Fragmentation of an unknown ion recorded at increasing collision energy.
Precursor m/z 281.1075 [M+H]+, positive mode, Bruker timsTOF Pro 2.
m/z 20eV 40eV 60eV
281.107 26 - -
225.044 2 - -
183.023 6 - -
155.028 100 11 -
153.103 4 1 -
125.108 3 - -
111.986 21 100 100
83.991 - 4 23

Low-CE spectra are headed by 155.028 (C6H7N2OS+); high-CE spectra are headed by 111.986 (C4H2NOS+).
Which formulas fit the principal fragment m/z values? 155.028 C6H7N2OS+, 111.986 C4H2NOS+, 83.991 C3H2NS+. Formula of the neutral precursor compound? C12H16N4O2S. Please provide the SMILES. CC(NC(=O)c1cscn1)c1nc(C(C)(C)C)no1.
